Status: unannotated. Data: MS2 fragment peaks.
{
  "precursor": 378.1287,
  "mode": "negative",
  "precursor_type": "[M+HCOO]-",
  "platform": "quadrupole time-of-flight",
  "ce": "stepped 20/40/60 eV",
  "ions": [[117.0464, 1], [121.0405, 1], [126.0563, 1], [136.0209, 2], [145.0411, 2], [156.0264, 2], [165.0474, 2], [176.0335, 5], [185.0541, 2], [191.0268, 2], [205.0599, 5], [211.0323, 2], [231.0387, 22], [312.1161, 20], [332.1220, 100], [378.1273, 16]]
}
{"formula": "C14H18F3N3O3", "smiles": "O=C(NCc1ccnc(OCC(F)(F)F)c1)NC1CC(CO)C1", "name": "3-[3-(hydroxymethyl)cyclobutyl]-1-{[2-(2,2,2-trifluoroethoxy)pyridin-4-yl]methyl}urea"}
